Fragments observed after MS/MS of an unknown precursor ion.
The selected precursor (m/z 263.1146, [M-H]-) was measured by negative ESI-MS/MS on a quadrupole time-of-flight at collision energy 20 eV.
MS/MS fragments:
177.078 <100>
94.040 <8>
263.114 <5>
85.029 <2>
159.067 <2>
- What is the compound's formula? C12H16N4O3
- Detected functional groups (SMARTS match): carboxylic acid; amide
- Resolved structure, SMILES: CC(CN(C(=O)c1nccnc1N)C1CC1)C(=O)O
